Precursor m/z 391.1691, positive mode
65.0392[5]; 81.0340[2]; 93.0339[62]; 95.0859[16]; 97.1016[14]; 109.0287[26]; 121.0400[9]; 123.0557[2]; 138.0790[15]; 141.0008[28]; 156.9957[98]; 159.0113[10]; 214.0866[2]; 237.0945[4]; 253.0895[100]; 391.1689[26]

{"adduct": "[M+H]+", "formula": "C20H26N2O4S", "fragments": "253.0895 C13H17O3S+, 159.0113 C6H7O3S+, 156.9957 C6H5O3S+, 141.0008 C6H5O2S+, 138.0790 C7H10N2O+, 97.1016 C7H13+, 95.0859 C7H11+, 93.0339 C6H5O+", "smiles": "Cc1noc(C2CC2)c1NS(=O)(=O)c1ccc(OCC2CCCCC2)cc1", "instrument": "Bruker timsTOF Pro 2", "collision_energy": "20/40/60 eV combined", "ccs": "204.2"}
